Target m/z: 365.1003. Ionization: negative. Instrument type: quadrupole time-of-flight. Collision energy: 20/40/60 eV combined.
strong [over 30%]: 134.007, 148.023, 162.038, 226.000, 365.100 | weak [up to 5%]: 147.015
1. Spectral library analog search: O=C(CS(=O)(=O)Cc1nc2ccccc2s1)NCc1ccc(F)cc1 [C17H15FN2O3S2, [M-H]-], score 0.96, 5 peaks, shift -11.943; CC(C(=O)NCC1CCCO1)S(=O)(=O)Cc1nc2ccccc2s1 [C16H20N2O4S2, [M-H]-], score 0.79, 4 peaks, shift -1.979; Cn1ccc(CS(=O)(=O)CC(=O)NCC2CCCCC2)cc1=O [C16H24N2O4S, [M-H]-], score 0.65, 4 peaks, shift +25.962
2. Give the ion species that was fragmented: [M-H]-
3. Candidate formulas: C17H22N2O3S2 (+1.1 ppm), C12H14F4N6O3 (+3.3 ppm), C12H22F4N2O2S2 (+4.6 ppm), C12H26Cl2FN2O3P (+9.2 ppm), C22H22OS2 (-9.9 ppm); 130 CHNOPSFCl formulas within 10 ppm
4. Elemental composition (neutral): C17H22N2O3S2
5. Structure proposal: CC1CCCCC1NC(=O)CS(=O)(=O)Cc1nc2ccccc2s1
